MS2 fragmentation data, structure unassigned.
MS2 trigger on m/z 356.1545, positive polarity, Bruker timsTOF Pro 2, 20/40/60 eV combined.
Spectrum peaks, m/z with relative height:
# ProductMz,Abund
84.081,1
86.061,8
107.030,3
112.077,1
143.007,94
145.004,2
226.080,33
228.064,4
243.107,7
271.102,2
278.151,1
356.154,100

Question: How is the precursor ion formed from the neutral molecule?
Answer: [M+H]+
Question: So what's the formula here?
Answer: C17H23ClFN3O2
Question: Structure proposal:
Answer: O=C(NC1CCCN(Cc2ccc(F)cc2Cl)C1)C1CC(O)CN1
Question: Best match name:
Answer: N-{1-[(2-chloro-4-fluorophenyl)methyl]piperidin-3-yl}-4-hydroxypyrrolidine-2-carboxamide
